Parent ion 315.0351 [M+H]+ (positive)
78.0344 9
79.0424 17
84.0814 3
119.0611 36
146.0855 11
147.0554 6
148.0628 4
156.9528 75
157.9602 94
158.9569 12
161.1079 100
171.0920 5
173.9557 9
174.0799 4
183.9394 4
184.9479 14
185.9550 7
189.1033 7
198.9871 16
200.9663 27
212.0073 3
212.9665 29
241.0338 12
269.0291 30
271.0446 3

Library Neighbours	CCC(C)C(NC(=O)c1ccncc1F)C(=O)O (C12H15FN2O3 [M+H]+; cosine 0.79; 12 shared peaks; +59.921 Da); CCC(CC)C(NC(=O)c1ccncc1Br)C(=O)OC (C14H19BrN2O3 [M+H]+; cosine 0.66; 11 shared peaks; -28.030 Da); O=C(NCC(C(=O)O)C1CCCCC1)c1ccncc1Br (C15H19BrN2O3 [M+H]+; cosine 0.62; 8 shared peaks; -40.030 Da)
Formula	C12H15BrN2O3
Fragments	269.0291 C11H14BrN2O+; 212.9665 C7H6BrN2O+; 161.1079 C10H13N2+; 157.9602 C5H5BrN+; 156.9528 C5H4BrN+
Neutral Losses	CH2O2 (formic acid (or H2O + CO)) to 269.0291
Groups	carboxylic acid; amide; pyridine; aryl bromide
Name	(2S)-2-[(3-bromopyridin-4-yl)formamido]-4-methylpentanoic acid
Smiles	c1cc(C(=O)NC(CC(C)C)C(=O)O)c(Br)cn1
Instrument	Bruker timsTOF Pro 2
Collision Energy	40 eV
